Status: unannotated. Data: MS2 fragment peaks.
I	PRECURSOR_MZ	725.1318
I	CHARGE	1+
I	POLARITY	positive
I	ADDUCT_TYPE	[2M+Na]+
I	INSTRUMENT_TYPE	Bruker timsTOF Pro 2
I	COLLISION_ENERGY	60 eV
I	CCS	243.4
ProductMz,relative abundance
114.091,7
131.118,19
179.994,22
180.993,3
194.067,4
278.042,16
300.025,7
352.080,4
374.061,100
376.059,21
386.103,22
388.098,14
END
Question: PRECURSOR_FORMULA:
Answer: C30H34N6NaO6S4+
Question: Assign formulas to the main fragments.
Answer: 374.061 C15H17N3NaO3S2+, 131.118 C6H15N2O+, 114.091 C6H12NO+
Question: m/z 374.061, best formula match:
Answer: C15H17N3NaO3S2+
Question: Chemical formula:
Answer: C15H17N3O3S2
Question: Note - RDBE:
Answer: 9
Question: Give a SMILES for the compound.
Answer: COC(=O)CC1C(=O)NCCN1Cc1csc(-c2ccsc2)n1
Question: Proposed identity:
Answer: methyl 2-(3-oxo-1-{[2-(thiophen-3-yl)-1,3-thiazol-4-yl]methyl}piperazin-2-yl)acetate
